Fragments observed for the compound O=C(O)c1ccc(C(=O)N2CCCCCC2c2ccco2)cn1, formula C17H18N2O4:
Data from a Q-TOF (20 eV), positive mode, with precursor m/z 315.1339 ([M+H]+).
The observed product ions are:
INTENSE, >30%: 315.1349 [C17H19N2O4+], 269.1287 [C16H17N2O2+], 297.1240 [C17H17N2O3+], 164.1077 [C10H14NO+]
MODERATE, 5-30%: 241.1334 [C15H17N2O+], 98.0970 [C6H12N+], 218.0450
FAINT, <5%: 240.1270
